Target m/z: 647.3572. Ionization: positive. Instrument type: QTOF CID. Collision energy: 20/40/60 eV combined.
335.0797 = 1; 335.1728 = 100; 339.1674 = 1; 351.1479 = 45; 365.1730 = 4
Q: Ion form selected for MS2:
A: [2M+Na]+
Q: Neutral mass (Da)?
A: 312.1838
Q: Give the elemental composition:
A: C19H24N2O2
